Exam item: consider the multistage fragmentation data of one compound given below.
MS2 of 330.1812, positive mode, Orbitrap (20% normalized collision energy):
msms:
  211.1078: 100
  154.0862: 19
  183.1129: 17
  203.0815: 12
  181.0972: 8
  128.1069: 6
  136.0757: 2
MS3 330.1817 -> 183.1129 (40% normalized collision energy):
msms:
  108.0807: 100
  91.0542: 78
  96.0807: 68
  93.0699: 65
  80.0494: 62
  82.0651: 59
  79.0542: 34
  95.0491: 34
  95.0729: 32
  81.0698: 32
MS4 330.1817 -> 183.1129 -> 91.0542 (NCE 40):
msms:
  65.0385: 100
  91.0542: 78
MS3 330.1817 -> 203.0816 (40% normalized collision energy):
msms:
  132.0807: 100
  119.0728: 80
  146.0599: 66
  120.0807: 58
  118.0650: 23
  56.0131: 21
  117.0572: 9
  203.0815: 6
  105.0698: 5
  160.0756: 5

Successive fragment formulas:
C18H24N3O3+ -(C9H9NO)-> C9H15N2O2+ -(C2H8N2O2)-> C7H7+
C18H24N3O3+ -(C7H13NO)-> C11H11N2O2+
Adduct	[M+H]+
Formula	C18H23N3O3
Smiles	O=C(NCC(=O)N1CCc2ccccc21)N1CCC2(CCO2)CC1
